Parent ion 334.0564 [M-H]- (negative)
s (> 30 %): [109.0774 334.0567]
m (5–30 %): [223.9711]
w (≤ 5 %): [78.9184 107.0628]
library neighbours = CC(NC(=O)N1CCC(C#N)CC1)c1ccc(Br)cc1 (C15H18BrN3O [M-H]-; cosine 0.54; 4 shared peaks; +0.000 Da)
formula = C15H18BrN3O
fragments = 223.9711 C9H7BrNO-, 109.0774 C6H9N2-
smiles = Cc1nn(CCC(=O)Nc2ccc(Br)cc2)c(C)c1C
instrument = Bruker timsTOF Pro 2
collision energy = 20/40/60 eV combined
ccs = 178.1
